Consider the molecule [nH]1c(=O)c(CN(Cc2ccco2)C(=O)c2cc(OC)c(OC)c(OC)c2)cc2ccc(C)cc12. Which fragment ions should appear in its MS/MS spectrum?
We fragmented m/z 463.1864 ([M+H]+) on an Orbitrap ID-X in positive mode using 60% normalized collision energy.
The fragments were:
BEGIN PEAKS
81.0331 ... 100
172.0756 ... 79
195.0651 ... 23
144.0806 ... 19
53.0383 ... 13
152.0466 ... 6
244.0737 ... 4
188.0833 ... 4
139.0752 ... 4
124.0516 ... 3
216.0789 ... 2
167.0698 ... 2
END PEAKS
